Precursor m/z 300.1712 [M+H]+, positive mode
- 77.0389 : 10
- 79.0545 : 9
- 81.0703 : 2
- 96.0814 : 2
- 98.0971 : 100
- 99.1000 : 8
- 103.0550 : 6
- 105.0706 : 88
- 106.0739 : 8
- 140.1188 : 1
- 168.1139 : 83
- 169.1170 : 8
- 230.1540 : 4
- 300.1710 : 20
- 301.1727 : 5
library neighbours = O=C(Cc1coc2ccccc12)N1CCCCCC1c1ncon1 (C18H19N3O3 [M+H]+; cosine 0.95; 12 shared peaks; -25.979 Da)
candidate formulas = C17H21N3O2 (+1.8 ppm), C10H18FN9O (+7.0 ppm), C11H26ClN3O4 (+9.2 ppm); 23 CHNOPSFCl formulas within 10 ppm
formula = C17H21N3O2
fragments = 168.1139 C8H14N3O+; 105.0706 C8H9+; 98.0971 C6H12N+
diagnostic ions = 77.0389 = phenyl
smiles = Cc1cccc(CC(=O)N2CCCCCC2c2ncon2)c1
instrument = Bruker timsTOF Pro 2
collision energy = 20/40/60 eV combined
ccs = 167.1
